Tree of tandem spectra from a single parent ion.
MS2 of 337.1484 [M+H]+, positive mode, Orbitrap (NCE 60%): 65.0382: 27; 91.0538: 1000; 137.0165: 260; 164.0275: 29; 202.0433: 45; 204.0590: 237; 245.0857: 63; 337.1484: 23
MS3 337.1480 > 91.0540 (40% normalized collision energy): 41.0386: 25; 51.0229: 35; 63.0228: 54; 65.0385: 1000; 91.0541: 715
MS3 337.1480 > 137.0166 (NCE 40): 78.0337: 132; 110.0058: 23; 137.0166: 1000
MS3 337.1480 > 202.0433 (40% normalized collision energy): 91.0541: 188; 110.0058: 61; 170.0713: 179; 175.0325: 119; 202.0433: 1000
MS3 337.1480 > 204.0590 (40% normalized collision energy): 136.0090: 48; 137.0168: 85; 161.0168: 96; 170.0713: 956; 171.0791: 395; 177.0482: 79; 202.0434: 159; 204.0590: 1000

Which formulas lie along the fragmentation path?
C19H21N4S+ -(C12H14N4S)-> C7H7+
C19H21N4S+ -(C13H16N2)-> C6H5N2S+
C19H21N4S+ -(C9H13N)-> C10H8N3S+
C19H21N4S+ -(C9H11N)-> C10H10N3S+
Based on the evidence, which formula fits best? C19H20N4S
SMILES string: c1ccc(CN2CC3CN(c4nc5cnccc5s4)CC3C2)cc1
